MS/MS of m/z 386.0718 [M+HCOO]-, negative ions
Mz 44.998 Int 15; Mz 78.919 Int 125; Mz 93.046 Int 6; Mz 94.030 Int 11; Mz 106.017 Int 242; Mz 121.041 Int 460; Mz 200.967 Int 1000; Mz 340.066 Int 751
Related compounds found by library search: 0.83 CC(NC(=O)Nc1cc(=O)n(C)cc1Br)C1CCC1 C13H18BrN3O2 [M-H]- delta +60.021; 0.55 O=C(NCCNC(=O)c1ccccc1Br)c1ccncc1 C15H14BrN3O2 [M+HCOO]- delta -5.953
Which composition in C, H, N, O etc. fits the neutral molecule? C14H20BrN3O2
Top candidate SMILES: CC(C)C1(CNC(=O)Nc2cc(=O)n(C)cc2Br)CC1
Instrument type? Orbitrap ID-X, MSn scans merged into one pseudo-MS2
Collision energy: NCE 15/20/40/60 merged
